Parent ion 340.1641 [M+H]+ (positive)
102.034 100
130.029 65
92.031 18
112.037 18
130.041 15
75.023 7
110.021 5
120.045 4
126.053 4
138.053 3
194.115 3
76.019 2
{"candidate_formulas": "C12H26FN5OS2 (+1.6 ppm), C17H20F3N3O (+2.9 ppm), C17H23F2N3S (-3.7 ppm); 43 CHNOPSFCl formulas within 10 ppm", "formula": "C17H20F3N3O", "smiles": "N#Cc1cccc(C(=O)NCCC2CCN(CC(F)(F)F)CC2)c1", "name": "3-cyano-N-{2-[1-(2,2,2-trifluoroethyl)piperidin-4-yl]ethyl}benzamide", "instrument": "Bruker timsTOF Pro 2", "collision_energy": "60 eV", "ccs": "176.7"}
